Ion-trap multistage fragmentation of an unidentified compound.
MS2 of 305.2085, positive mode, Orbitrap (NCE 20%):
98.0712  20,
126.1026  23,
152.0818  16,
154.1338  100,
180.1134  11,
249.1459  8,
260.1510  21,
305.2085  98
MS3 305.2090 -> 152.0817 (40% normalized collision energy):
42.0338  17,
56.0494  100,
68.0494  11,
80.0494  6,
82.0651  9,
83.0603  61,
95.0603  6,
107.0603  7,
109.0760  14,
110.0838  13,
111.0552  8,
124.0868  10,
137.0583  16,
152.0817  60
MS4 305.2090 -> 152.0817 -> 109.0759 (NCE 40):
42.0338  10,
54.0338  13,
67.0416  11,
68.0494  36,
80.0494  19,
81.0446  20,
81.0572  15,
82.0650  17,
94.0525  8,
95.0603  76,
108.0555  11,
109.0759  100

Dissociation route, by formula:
C15H25N6O+ -(C8H15N3)-> C7H10N3O+ -(CHNO)-> C6H9N2+
Q: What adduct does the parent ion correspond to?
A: [M+H]+
Q: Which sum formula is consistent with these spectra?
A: C15H24N6O
Q: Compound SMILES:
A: CCC(C)n1nc(NC(=O)Nc2c(C)nn(C)c2C)cc1C
